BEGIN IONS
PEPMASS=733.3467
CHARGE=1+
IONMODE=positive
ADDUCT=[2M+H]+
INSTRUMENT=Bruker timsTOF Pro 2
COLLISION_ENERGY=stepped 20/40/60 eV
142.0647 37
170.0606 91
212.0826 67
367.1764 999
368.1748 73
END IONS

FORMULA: C20H22N4O3
FRAGMENTS: 367.1764 C20H23N4O3+, 170.0606 C11H8NO+, 142.0647 C10H8N+
SMILES: Cc1cc(C(=O)N2CCOCC2c2noc(C(C)C)n2)c2ccccc2n1
NAME: 2-methyl-4-{3-[5-(propan-2-yl)-1,2,4-oxadiazol-3-yl]morpholine-4-carbonyl}quinoline
